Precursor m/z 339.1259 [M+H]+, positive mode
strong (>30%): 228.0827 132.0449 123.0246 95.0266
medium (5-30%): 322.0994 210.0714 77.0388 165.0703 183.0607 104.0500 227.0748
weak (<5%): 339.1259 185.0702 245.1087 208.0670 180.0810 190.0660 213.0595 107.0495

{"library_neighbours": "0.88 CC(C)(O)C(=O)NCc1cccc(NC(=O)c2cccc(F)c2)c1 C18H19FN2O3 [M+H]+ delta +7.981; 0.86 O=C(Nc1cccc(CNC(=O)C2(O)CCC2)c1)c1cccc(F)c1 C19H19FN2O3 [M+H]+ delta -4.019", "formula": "C18H15FN4O2", "diagnostic_ions": "77.0388 = phenyl", "smiles": "O=C(NCc1cccc(NC(=O)c2cccc(F)c2)c1)c1cn[nH]c1", "instrument": "Bruker timsTOF Pro 2", "collision_energy": "20/40/60 eV combined", "ccs": "181.8"}
